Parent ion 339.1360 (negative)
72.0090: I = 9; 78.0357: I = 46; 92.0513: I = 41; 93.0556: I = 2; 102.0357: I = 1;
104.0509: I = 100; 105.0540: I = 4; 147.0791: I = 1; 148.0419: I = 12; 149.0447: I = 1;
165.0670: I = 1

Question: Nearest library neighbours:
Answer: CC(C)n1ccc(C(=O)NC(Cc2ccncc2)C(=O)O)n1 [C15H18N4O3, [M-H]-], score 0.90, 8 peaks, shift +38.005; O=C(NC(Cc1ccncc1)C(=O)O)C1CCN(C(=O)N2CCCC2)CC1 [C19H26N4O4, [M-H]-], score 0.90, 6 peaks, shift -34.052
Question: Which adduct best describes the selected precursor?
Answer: [M-H]-
Question: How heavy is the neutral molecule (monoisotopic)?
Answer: 340.1423
Question: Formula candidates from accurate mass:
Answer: C19H20N2O4 (+2.8 ppm), C17H22F2N2OS (+3.5 ppm), C9H18F2N8O4 (+4.0 ppm), C14H21ClN6O2 (+5.4 ppm); 62 CHNOPSFCl formulas within 10 ppm
Question: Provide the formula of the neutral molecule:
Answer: C19H20N2O4
Question: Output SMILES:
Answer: O=C(Cc1ccc2c(c1)CCCO2)NC(Cc1ccncc1)C(=O)O
Question: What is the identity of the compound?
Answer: 2-[2-(3,4-dihydro-2H-1-benzopyran-6-yl)acetamido]-3-(pyridin-4-yl)propanoic acid
Question: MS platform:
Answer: Bruker timsTOF Pro 2
Question: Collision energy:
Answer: 60 eV
Question: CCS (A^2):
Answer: 179.9
